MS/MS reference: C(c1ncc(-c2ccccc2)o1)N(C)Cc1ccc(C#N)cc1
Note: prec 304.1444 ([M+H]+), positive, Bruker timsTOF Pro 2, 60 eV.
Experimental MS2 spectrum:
+++ above 30% of base peak: 103.0552,105.0347,116.0503 | ++ 5-30%: 77.0397,89.0397
